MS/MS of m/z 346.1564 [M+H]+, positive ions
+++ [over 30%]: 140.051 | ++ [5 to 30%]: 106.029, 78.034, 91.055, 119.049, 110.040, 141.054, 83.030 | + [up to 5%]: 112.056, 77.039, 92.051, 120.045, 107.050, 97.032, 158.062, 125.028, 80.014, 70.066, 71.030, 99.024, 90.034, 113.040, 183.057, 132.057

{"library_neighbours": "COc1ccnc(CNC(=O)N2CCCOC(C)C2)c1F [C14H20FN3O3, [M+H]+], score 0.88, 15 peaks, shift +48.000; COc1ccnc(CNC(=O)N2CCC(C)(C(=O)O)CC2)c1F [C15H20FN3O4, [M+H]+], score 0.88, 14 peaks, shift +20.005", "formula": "C18H20FN3O3", "diagnostic_ions": "70.066 = pyrrolinium (proline/pyrrolidine immonium)", "smiles": "COc1ccnc(CNC(=O)N2CCC(Oc3ccccc3)C2)c1F", "name": "(3S)-N-[(3-fluoro-4-methoxypyridin-2-yl)methyl]-3-phenoxypyrrolidine-1-carboxamide", "instrument": "Bruker timsTOF Pro 2", "collision_energy": "60 eV", "ccs": "185.5"}
